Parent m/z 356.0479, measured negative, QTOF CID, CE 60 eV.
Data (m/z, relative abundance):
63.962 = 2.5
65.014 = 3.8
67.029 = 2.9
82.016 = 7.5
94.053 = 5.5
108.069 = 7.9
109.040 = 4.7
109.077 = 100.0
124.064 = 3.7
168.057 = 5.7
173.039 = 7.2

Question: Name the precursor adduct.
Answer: [M-H]-
Question: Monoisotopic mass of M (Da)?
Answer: 357.0550
Question: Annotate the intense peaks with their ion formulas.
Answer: 173.039 C6H9N2O2S-, 109.077 C6H9N2-, 108.069 C6H8N2-
Question: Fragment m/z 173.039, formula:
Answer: C6H9N2O2S-
Question: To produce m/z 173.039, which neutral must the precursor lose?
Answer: C8H6ClNO2
Question: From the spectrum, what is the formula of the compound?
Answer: C14H16ClN3O4S
Question: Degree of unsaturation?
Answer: 8
Question: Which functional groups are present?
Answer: carboxylic acid, aniline nitrogen, sulfonamide, benzene ring, imidazole, aryl chloride
Question: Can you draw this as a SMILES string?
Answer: Cc1ccc(Cl)c(C(=O)O)c1NS(=O)(=O)c1cn(C(C)C)cn1
Question: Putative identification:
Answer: 6-chloro-3-methyl-2-[1-(propan-2-yl)-1H-imidazole-4-sulfonamido]benzoic acid
